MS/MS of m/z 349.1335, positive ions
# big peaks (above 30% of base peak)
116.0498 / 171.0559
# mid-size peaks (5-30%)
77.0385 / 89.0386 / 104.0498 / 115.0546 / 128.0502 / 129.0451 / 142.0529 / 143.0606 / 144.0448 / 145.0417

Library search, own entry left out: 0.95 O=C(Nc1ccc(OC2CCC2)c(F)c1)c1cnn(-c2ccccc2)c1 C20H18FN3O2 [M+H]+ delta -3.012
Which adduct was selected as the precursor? [M+H]+
Mass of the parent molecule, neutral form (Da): 348.1256
Candidate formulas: C16H20N4O3S (+1.8 ppm), C14H25N2O4PS (-3.0 ppm), C15H24O7S (+5.6 ppm), C15H23Cl2FN4 (-6.2 ppm), C18H18F2N2O3 (-6.7 ppm); 88 CHNOPSFCl formulas within 10 ppm
State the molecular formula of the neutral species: C16H20N4O3S
Main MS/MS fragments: 171.0559 C10H7N2O+, 145.0417 C5H9N2OS+, 143.0606 C9H7N2+, 128.0502 C9H6N+, 77.0385 C6H5+
Identify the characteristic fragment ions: 77.0385 = phenyl
Identify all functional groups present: amide, sulfonamide, benzene ring, piperidine, pyrazole
What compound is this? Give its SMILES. CS(=O)(=O)NC1CCN(C(=O)c2cnn(-c3ccccc3)c2)CC1
Instrument: Bruker timsTOF Pro 2
Which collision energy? 60 eV
CCS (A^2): 184.1
